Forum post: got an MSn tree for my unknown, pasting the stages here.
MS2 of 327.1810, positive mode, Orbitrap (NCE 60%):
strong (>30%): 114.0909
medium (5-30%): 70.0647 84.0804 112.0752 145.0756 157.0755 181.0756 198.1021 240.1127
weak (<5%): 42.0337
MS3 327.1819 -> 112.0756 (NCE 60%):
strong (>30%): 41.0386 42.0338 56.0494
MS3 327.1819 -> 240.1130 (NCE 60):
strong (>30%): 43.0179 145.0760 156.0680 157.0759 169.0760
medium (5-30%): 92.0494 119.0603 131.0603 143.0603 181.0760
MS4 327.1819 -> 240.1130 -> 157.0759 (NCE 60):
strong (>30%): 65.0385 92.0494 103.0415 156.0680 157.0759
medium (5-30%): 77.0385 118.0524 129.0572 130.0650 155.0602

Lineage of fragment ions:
C18H23N4O2+ -(C12H13N3O)-> C6H10NO+
C18H23N4O2+ -(C4H9NO)-> C14H14N3O+
Q: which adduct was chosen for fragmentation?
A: [M+H]+
Q: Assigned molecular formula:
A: C18H22N4O2
Q: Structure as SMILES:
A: CC(=O)c1c(C)nn2c3ccccc3n(CCN3CCOCC3)c12
Q: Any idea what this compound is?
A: 1-[2-methyl-4-(2-morpholin-4-ylethyl)-4H-pyrazolo[1,5-a]benzimidazol-3-yl]ethanone
